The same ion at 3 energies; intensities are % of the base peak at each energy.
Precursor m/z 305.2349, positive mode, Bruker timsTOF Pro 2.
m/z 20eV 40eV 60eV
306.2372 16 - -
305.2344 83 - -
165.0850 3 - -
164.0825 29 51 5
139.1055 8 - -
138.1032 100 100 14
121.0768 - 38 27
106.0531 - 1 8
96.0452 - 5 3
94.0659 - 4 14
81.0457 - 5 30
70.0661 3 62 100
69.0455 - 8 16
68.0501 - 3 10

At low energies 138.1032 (C7H12N3+) dominates the spectrum; 70.0661 (C4H8N+) does so at high energies.
Precursor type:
[M+H]+
Identify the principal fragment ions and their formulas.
164.0825 C8H10N3O+; 138.1032 C7H12N3+; 121.0768 C7H9N2+; 94.0659 C6H8N+; 81.0457 C4H5N2+; 70.0661 C4H8N+; 69.0455 C3H5N2+
Q: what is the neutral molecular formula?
C17H28N4O
SMILES:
CC1CCC(C)(CNC(=O)N2CCC(n3cccn3)C2)CC1
